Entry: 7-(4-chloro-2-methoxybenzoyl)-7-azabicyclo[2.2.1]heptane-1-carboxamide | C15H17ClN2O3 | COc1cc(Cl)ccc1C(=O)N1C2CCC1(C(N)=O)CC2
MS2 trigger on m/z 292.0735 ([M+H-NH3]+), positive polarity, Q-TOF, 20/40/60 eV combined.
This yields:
169.0058  1.00 <C8H6ClO2+>
292.0739  0.26 <C15H15ClNO3+>
125.9873  0.18 <C6H3ClO+>
111.0001  0.15 <C6H4Cl+>
77.0387  0.06 <C6H5+>
79.0543  0.05 <C6H7+>
153.9823  0.04 <C7H3ClO2+>
264.0785  0.04 <C14H15ClNO2+>
75.0230  0.03 <C6H3+>
CCS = 162.2
